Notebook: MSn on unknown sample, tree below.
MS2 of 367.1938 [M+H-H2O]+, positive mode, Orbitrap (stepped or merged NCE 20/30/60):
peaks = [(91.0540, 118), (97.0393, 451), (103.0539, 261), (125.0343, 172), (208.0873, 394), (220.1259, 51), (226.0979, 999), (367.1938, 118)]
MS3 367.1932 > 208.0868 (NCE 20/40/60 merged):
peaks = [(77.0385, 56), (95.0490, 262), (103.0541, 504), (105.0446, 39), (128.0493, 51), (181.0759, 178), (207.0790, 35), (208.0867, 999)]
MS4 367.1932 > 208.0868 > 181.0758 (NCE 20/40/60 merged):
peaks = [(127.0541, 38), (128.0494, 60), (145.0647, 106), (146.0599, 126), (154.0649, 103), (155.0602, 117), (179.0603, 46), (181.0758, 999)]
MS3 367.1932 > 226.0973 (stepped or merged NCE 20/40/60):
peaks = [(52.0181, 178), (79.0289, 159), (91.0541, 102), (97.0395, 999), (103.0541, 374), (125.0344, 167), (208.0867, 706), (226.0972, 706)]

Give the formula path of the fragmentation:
C19H24BN4O3+ -(C6H14BNO3)-> C13H10N3+ -(CHN)-> C12H9N2+
C19H24BN4O3+ -(C6H12BNO2)-> C13H12N3O+
Question: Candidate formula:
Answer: C19H25BN4O4
Question: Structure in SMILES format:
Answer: CC(C)CC(NC(=O)C(Cc1ccccc1)NC(=O)c1cnccn1)B(O)O
Question: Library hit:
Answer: Bortezomib
